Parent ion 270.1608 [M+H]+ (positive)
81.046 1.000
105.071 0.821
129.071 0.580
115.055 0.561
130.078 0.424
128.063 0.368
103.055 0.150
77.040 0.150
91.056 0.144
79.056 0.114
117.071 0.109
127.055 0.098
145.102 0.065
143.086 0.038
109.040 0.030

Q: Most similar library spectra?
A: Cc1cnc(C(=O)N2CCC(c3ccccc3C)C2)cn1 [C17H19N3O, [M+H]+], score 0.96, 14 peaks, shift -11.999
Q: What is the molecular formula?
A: C16H19N3O
Q: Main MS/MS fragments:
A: 130.078 C10H10+; 129.071 C10H9+; 115.055 C9H7+; 105.071 C8H9+; 81.046 C4H5N2+
Q: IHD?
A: 9
Q: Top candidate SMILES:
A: Cc1cccc(CC2CN(C(=O)Cc3ccn[nH]3)C2)c1
Q: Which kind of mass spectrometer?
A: Bruker timsTOF Pro 2
Q: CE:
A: 60 eV
Q: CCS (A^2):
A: 163.5
